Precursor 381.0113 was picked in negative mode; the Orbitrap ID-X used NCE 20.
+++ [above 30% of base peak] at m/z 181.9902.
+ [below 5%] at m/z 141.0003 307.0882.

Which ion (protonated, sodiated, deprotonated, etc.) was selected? [M-H]-
Empirical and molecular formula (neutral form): C16H12ClFN2O4S
What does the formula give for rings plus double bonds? 11
What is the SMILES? CC(C(=O)Nc1ccc(F)c(Cl)c1)N1C(=O)c2ccccc2S1(=O)=O
